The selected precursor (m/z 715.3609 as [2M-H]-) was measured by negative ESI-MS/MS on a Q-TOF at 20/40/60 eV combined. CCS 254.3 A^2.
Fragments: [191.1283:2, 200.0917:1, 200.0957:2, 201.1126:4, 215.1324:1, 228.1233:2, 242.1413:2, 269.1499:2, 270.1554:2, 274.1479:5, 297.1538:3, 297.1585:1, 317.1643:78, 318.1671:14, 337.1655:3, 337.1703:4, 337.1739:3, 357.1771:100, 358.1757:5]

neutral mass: 358.1841
precursor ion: C28H41F6N16-
fragments: 317.1643 C14H18FN8-
formula: C14H21F3N8
rdbe: 7
groups: tertiary amine, piperidine, trifluoromethyl
smiles: CC(C)c1nc(C2CCCCN2Cc2nnnn2CC(F)(F)F)n[nH]1
